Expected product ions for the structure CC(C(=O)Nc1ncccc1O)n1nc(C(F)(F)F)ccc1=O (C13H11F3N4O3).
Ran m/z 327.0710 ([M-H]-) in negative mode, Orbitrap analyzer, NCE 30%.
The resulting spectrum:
# over 30%
135.019 [C6H3N2O2-] / 163.012 / 149.009 / 191.043
# 5 to 30%
109.040 [C5H5N2O-] / 178.061 / 121.040 [C6H5N2O-]
